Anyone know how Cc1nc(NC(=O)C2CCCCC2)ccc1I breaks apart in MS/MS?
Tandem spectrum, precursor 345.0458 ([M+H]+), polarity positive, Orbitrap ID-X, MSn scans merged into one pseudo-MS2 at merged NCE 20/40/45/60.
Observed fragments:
55.0540(22) / 81.0571(11) / 83.0852(27) / 107.0602(14) / 108.0680(62) / 234.9727(100) / 327.0353(12) / 345.0458(89)
